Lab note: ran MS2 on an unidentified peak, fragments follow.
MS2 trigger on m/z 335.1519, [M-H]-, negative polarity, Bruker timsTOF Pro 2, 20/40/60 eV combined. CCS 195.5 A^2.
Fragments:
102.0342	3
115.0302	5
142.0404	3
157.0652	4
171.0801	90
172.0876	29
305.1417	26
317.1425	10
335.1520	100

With [M-H]- as the ion type, we get M = 335.1519 + 1.0073 = 336.1592.
There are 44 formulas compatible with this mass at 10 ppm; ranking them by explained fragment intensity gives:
C16H21FN4O3 -1.8 ppm, 100%
C19H20N4O2 +1.6 ppm, 98%
C13H25ClF4N2O +0.1 ppm, 95%
C9H18F2N10O2 +2.8 ppm, 95%
C11H24N6O4S +3.6 ppm, 95%
Tie-break: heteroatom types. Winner C19H20N4O2 (+1.6 ppm, RDBE 12); runner-up C16H21FN4O3 needs more element kinds.
With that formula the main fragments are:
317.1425 C19H17N4O-, loss of water (H2O)
305.1417 C18H17N4O-, loss of formaldehyde (CH2O)
172.0876 C10H10N3-, loss of C9H9NO2
142.0404 C8H4N3-, loss of C11H15NO2
Putative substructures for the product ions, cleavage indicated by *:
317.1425 *CC(NC(=O)c1ccc(-c2n[nH]c(CC)n2)cc1)c1ccccc1
305.1417 *C(NC(=O)c1ccc(-c2n[nH]c(CC)n2)cc1)c1ccccc1
172.0876 *c1ccc(-c2n[nH]c(CC)n2)cc1
142.0404 *c1ccc(-c2n[nH]c(*)n2)cc1
Record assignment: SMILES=CCc1nc(-c2ccc(C(=O)NC(CO)c3ccccc3)cc2)n[nH]1; formula=C19H20N4O2
